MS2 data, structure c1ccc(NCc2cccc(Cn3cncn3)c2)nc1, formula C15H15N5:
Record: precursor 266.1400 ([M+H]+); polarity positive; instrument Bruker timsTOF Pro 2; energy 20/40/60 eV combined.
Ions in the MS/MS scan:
# intense
197.1080
# moderate
77.0393,78.0345,103.0548,105.0455,172.0873,181.0777,182.0838,195.0922,196.0998,266.1407
# faint
91.0549,131.0622,168.0789,180.0809
